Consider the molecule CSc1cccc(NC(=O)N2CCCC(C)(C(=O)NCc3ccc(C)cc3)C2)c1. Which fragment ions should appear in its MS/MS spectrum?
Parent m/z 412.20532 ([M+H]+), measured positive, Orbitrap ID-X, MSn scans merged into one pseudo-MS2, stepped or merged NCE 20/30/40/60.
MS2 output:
ABUNDANT [> 30 %]: m/z 98.09636	105.06967	273.15966
LESS ABUNDANT [5–30 %]: m/z 51.02292	77.03847	79.05410	95.04904	103.05411	412.20526
LOW ABUNDANCE [≤ 5 %]: m/z 53.03855	65.03851	70.06503	124.07581	245.16473
